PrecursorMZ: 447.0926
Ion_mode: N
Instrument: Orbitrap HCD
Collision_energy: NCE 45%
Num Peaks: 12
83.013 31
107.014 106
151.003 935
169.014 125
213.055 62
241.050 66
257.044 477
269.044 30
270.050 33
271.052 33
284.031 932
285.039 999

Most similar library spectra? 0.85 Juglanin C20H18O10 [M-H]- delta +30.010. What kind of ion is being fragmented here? [M-H]-. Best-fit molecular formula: C21H20O11. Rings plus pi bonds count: 12. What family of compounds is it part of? Flavonoids / Flavonoid glycosides. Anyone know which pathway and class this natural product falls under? Shikimates and Phenylpropanoids / Flavonoids. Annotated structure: O=c1c(O)c(-c2ccc(O)cc2)oc2cc(OC3OC(CO)C(O)C(O)C3O)cc(O)c12. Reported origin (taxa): Sedum sarmentosum, Maclura pomifera, among others.
